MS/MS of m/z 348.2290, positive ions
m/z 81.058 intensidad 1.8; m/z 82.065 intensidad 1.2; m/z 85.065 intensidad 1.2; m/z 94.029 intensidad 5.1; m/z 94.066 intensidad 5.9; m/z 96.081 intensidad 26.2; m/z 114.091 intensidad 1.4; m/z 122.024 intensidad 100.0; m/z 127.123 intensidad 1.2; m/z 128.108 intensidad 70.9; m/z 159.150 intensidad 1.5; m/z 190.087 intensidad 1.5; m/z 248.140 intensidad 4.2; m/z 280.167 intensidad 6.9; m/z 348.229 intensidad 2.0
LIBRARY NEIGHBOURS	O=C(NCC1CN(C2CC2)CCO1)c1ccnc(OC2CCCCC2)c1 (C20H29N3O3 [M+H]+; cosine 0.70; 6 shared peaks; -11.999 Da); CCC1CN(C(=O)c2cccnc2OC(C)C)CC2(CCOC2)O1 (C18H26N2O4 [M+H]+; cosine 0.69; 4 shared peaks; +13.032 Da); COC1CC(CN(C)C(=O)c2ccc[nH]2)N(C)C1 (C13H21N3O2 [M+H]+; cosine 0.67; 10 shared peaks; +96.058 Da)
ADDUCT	[M+H]+
NEUTRAL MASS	347.2209
FORMULA	C19H29N3O3
SMILES	COC1CC(CN(C)C(=O)c2ccc(OC3CCCC3)nc2)N(C)C1
INSTRUMENT	Bruker timsTOF Pro 2
COLLISION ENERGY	40 eV
CCS	191.9
